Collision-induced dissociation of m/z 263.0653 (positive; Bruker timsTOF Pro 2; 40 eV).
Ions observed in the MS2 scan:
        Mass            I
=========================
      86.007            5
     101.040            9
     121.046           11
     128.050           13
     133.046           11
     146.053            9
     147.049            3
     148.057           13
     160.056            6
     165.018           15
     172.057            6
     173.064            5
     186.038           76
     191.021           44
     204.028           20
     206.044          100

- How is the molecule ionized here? [M+H]+
- Which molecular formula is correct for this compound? C13H11FN2OS
- What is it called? 2-[2-(4-fluorophenyl)ethenyl]-N-methyl-1,3-thiazole-5-carboxamide
- Translate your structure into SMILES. CNC(=O)c1cnc(C=Cc2ccc(F)cc2)s1
